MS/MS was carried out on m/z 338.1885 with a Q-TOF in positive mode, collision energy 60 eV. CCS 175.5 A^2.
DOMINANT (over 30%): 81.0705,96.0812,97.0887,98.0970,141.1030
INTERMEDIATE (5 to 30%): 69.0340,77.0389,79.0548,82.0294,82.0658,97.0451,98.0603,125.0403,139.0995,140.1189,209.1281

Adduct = [M+H]+
Formula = C17H24FN3O3
Groups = amide; urea; benzene ring; piperidine; aryl fluoride
Smiles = NC(=O)NCC1CCCCN1C(=O)CCCOc1ccccc1F
